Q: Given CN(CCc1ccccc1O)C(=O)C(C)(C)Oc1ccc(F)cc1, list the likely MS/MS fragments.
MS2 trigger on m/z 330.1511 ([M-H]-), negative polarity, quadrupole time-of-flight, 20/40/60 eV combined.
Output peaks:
# HIGH, 30-100%
111.0259 124.0573
# MID, 5-30%
95.0309 98.0614 119.0507 122.0414 218.1191 330.1511
# LOW, 0-5%
91.0189 210.0937
Ion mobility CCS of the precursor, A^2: 177.7
